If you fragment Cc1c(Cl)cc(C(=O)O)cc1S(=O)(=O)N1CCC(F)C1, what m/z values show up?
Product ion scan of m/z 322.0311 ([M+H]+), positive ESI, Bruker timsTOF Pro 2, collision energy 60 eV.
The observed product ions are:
# intense (>30%)
141.0106 [C7H6ClO+]; 77.0388 [C6H5+]
# moderate (5-30%)
88.0561 [C4H7FN+]; 122.9998 [C7H4Cl+]; 113.0156 [C6H6Cl+]; 89.0387 [C7H5+]
CCS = 166.9
